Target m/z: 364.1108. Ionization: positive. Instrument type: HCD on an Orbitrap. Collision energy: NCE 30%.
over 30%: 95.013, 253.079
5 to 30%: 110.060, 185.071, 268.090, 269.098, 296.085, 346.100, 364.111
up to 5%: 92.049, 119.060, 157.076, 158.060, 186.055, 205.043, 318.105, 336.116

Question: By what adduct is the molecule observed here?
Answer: [M+H]+
Question: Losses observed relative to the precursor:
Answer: H2O (water) to 346.100
Question: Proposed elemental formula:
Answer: C20H17N3O2S
Question: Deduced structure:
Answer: CCc1ccc2nc(N(Cc3ccccn3)C(=O)c3ccco3)sc2c1
